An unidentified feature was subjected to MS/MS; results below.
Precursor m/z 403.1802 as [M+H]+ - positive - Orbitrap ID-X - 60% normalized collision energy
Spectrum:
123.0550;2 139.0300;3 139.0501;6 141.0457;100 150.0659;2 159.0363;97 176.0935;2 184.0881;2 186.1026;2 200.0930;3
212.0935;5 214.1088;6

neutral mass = 402.1728
precursor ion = C18H21F2N8O+
formula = C18H20F2N8O
rdbe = 12
groups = amide; pyrrolidine; imidazole; pyrazole; pyrimidine
smiles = Cn1cc(C(=O)N2CC3CN(c4ncnc5c4ncn5C)CC3C2)c(C(F)F)n1
